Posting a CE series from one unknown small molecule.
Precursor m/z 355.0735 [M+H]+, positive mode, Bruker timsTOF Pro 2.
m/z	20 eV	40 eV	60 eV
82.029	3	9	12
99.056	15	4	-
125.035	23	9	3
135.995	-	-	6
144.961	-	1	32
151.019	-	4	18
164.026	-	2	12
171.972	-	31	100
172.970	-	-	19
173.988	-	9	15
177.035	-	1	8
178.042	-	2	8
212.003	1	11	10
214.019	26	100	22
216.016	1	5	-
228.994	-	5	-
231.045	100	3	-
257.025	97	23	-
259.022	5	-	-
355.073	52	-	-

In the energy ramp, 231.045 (C10H13Cl2N2+) starts as the base peak and 171.972 (C7H4Cl2N+) ends as it.
fragments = 257.025 C11H11Cl2N2O+; 231.045 C10H13Cl2N2+; 214.019 C10H10Cl2N+; 212.003 C10H8Cl2N+; 173.988 C7H6Cl2N+; 171.972 C7H4Cl2N+; 164.026 C9H7ClN+; 144.961 C6H3Cl2+
formula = C15H16Cl2N4O2
name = 1-[1-(2,4-dichlorophenyl)pyrrolidin-3-yl]-3-(3-methyl-1,2-oxazol-5-yl)urea
smiles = c1cc(Cl)cc(Cl)c1N1CCC(NC(=O)Nc2cc(C)no2)C1
